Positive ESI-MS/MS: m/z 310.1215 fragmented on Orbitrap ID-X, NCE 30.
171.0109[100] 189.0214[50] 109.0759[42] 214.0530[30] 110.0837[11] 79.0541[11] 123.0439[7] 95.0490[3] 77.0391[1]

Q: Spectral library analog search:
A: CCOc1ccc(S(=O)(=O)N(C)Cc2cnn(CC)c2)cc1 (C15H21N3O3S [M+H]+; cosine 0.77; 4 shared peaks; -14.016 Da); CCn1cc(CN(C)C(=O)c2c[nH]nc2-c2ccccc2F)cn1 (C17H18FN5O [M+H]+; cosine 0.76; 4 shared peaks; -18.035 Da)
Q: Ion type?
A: [M+H]+
Q: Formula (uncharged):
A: C14H19N3O3S
Q: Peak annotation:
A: 214.0530 C9H12NO3S+, 171.0109 C7H7O3S+, 110.0837 C6H10N2+, 109.0759 C6H9N2+, 79.0541 C6H7+
Q: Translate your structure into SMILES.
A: COc1ccccc1S(=O)(=O)N(C)Cc1cnn(C)c1C
